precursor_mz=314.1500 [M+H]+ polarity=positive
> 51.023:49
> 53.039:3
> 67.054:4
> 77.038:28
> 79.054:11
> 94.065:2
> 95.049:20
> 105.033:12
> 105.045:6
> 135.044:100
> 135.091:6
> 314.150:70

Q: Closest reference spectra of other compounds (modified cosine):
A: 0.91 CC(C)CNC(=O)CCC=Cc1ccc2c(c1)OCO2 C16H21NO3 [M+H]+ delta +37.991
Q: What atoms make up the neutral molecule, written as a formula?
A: C17H19N3O3
Q: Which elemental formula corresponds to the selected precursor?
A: C17H20N3O3+
Q: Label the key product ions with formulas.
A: 135.091 C8H11N2+; 135.044 C8H7O2+; 105.045 C6H5N2+; 105.033 C7H5O+; 95.049 C6H7O+; 79.054 C6H7+; 77.038 C6H5+; 51.023 C4H3+
Q: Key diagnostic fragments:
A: 135.044 = methylenedioxybenzyl or methoxybenzoyl; 77.038 = phenyl
Q: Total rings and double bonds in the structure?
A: 10
Q: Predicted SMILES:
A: C1CC(C(=O)NCc2ccc3c(c2)OCO3)Cc2[nH]c(C)nc21
Q: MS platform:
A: Orbitrap ID-X, MSn scans merged into one pseudo-MS2
Q: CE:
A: NCE 20/40/45/60 merged
